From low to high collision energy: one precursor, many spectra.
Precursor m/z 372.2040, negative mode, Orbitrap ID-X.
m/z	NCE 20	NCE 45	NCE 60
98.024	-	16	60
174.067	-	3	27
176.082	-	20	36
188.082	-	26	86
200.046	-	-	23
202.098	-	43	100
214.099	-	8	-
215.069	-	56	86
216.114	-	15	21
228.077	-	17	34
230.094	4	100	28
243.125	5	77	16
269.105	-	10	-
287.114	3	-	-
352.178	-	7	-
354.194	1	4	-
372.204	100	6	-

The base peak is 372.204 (C19H26N5O3-) when the collision energy is low and 202.098 (C11H12N3O-) when it is high.
Adduct: [M-H]-
Fragments: 243.125 C13H15N4O-; 230.094 C12H12N3O2-; 228.077 C12H10N3O2-; 216.114 C12H14N3O-; 215.069 C11H9N3O2-; 202.098 C11H12N3O-; 188.082 C10H10N3O-; 176.082 C9H10N3O-
Formula: C19H27N5O3
Smiles: Cc1nn(C)c2[nH]c(=O)c(CCC(=O)NCC(=O)N3CCCCC3)c(C)c12
